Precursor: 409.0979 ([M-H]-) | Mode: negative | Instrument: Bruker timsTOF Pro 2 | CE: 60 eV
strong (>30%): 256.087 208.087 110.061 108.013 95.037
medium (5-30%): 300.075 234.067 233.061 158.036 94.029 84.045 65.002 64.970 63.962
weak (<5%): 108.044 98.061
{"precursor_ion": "C20H17N4O4S-", "fragments": "256.087 C17H10N3-; 234.067 C14H8N3O-; 208.087 C13H10N3-; 108.013 C2H6NO2S-; 84.045 C4H6NO-", "formula": "C20H18N4O4S", "rdbe": "14", "smiles": "CN(C)S(=O)(=O)c1ccc(C(=O)Nc2nc3ccccc3n2-c2ccccc2)o1"}
